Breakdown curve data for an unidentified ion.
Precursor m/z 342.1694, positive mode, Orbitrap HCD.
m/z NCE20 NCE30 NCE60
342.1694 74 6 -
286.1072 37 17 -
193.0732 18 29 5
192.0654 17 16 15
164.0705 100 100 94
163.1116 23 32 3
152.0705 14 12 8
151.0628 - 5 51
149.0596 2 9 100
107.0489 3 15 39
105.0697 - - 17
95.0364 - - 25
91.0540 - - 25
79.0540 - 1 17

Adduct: [M+H]+
Fragments: 286.1072 C16H16NO4+, 193.0732 C10H11NO3+, 192.0654 C10H10NO3+, 164.0705 C9H10NO2+, 163.1116 C11H15O+, 152.0705 C8H10NO2+, 151.0628 C8H9NO2+, 107.0489 C7H7O+
Formula: C20H23NO4
Smiles: c12cc(NC(=O)COc3ccc(C(C)CC)cc3)ccc1OCCO2
